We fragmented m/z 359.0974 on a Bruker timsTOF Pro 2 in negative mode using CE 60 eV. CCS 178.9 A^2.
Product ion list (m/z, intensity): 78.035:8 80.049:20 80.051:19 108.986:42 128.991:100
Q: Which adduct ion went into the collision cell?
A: [M-H]-
Q: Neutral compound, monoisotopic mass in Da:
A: 360.1052
Q: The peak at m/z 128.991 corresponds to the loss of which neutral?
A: C10H15FN2O3
Q: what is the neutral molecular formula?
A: C16H19ClF2N2O3
Q: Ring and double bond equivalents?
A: 7
Q: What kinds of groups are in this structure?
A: alcohol; urea; benzene ring; pyrrolidine; aryl fluoride; aryl chloride
Q: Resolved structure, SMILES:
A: O=C(NC1CCOC1c1ccc(Cl)c(F)c1)N1CCC(F)(CO)C1
